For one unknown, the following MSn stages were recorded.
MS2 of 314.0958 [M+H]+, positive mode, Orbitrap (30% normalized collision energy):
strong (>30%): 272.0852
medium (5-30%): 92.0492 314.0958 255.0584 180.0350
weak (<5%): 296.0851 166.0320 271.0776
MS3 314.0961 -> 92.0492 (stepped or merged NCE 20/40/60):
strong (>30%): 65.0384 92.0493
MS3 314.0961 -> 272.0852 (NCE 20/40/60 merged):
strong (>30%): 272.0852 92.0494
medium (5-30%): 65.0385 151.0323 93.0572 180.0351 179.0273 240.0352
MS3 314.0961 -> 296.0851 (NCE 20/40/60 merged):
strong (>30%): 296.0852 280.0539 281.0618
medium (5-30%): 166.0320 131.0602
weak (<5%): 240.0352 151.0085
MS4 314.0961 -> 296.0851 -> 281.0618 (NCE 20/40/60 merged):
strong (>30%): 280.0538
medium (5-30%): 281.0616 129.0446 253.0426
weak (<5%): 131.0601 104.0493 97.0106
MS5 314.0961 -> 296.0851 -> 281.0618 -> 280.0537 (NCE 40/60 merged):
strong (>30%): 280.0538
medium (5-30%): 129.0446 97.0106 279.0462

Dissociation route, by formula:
C16H16N3O2S+ -(C10H10N2O2S)-> C6H6N+
C16H16N3O2S+ -(C2H2O)-> C14H14N3OS+
C16H16N3O2S+ -(H2O)-> C16H14N3OS+ -(CH3)-> C15H11N3OS+ -(H)-> C15H10N3OS+
Write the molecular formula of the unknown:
C16H15N3O2S
Structure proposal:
O(C)c1cccc2sc(N(Cc3cccnc3)C(C)=O)nc12
